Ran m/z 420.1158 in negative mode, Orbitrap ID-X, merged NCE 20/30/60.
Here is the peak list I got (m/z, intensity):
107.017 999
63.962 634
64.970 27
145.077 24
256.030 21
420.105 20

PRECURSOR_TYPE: [M-H]-
What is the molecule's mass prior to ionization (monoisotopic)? 421.1227
Candidate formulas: C20H24ClN3O3S (+0.9 ppm), C16H28ClF3NO2PS (+2.8 ppm), C25H21ClFNO2 (-3.3 ppm); 99 CHNOPSFCl formulas within 5 ppm
State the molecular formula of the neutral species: C20H24ClN3O3S
Any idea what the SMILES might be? CCCS(=O)(=O)N1CCCc2cc(NC(=O)NCc3ccc(Cl)cc3)ccc21
